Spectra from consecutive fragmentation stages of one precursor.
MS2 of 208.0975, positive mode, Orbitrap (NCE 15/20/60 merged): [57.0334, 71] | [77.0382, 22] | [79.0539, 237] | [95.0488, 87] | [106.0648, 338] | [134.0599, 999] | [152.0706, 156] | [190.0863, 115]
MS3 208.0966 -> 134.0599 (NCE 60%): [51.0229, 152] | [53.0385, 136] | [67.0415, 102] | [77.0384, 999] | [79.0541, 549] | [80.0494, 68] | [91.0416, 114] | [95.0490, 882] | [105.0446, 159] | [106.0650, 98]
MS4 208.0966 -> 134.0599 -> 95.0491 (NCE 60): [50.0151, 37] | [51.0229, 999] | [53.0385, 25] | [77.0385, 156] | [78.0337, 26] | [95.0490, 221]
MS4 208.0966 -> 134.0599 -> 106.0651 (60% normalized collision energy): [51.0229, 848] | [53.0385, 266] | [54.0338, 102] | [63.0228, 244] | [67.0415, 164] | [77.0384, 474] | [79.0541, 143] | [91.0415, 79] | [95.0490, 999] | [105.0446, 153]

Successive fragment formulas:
C11H14NO3+ -(C3H6O2)-> C8H8NO+ -(C2HN)-> C6H7O+
C11H14NO3+ -(C3H6O2)-> C8H8NO+ -(CO)-> C7H8N+
ADDUCT: [M+H]+
FORMULA: C11H13NO3
SMILES: CCC(=O)Nc1ccc(C)cc1C(=O)O
